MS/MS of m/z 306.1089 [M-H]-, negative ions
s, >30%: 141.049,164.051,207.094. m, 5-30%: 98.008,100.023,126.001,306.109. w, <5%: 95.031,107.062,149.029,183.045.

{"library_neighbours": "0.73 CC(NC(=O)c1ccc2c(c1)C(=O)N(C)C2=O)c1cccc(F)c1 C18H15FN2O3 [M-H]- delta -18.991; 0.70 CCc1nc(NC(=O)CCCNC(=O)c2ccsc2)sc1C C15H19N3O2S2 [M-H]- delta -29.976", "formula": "C15H18FN3OS", "precursor_ion": "C15H17FN3OS-", "rdbe": "8", "groups": "urea; benzene ring; thiazole; aryl fluoride", "smiles": "Cc1ncc(C(C)NC(=O)NC(C)c2ccc(F)cc2)s1", "instrument": "Bruker timsTOF Pro 2", "collision_energy": "20 eV", "ccs": "174.8"}
